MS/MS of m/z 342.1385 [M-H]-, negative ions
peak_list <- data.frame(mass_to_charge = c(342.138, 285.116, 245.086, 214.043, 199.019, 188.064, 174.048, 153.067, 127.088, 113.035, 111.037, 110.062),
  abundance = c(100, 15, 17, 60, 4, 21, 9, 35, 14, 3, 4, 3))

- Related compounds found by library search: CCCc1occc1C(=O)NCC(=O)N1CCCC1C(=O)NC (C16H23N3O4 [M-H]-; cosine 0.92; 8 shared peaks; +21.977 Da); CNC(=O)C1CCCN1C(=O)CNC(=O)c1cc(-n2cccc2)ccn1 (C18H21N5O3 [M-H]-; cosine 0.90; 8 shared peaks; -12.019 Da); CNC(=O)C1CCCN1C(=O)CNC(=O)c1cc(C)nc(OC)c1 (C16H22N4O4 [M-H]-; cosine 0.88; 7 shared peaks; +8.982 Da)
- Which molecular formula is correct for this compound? C14H19F2N5O3
- Formula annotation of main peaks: 245.086 C9H11F2N4O2-, 188.064 C7H8F2N3O-, 153.067 C7H9N2O2-
- Assigned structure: CNC(=O)C1CCCN1C(=O)CNC(=O)c1cc(C(F)F)n(C)n1
- MS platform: Bruker timsTOF Pro 2
- Collision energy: 20 eV
- CCS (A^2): 180.8
